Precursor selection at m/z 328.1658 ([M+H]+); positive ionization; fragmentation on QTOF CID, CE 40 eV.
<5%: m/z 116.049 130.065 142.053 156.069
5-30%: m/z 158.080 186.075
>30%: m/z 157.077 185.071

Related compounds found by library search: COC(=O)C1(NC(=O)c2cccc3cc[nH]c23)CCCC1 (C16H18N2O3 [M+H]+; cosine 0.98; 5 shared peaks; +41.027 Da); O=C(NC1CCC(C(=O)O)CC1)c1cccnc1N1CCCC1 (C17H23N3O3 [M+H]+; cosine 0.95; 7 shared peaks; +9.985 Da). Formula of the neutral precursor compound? C18H21N3O3. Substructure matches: ester, amide, methoxy, benzene ring, piperidine. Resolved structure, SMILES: COC(=O)C1CCN(C(=O)c2ccc3nc(C)c(C)nc3c2)CC1.
